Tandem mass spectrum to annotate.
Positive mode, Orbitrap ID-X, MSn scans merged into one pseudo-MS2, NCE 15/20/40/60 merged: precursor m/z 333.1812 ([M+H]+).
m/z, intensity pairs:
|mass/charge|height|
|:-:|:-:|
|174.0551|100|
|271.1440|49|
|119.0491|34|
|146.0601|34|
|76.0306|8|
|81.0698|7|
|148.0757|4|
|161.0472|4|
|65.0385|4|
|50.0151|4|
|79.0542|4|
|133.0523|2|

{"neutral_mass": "332.1736", "precursor_ion": "C18H25N2O4+", "fragments": "271.1440 C16H19N2O2+; 174.0551 C10H8NO2+; 146.0601 C9H8NO+", "formula": "C18H24N2O4", "groups": "amide, alcohol, methoxy, benzene ring, indole", "smiles": "COc1ccc2cc(C(=O)NCC3(OCCO)CCCC3)[nH]c2c1", "name": "N-((1-(2-hydroxyethoxy)cyclopentyl)methyl)-6-methoxy-1H-indole-2-carboxamide"}
